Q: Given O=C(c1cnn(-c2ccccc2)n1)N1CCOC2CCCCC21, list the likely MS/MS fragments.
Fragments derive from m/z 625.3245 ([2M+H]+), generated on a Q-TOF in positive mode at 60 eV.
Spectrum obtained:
mz <- c(215.0937, 172.0512, 216.0766, 233.1061, 234.1058, 313.1666, 81.0701, 171.0670, 124.1113, 125.1187)
intensity <- c(1.00, 0.74, 0.25, 0.12, 0.07, 0.05, 0.04, 0.03, 0.03, 0.02)
ann <- c("C11H11N4O+", "C9H6N3O+", "C11H10N3O2+", NA, NA, "C17H21N4O2+", "C6H9+", "C9H7N4+", "C8H14N+", "C8H15N+")
Ion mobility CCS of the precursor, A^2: 246.7
